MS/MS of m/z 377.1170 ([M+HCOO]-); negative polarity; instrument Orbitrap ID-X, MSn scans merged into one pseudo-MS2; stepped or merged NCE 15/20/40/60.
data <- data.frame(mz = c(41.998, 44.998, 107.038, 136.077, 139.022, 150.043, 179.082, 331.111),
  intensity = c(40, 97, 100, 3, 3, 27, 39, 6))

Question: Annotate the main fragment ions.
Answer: 179.082 C9H11N2O2-; 107.038 C6H5NO-; 41.998 CNO-
Question: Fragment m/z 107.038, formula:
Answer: C6H5NO-
Question: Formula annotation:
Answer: C17H20N2O3S
Question: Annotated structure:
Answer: CCOc1ccc(NC(=O)NCCc2ccc(C(C)=O)s2)cc1
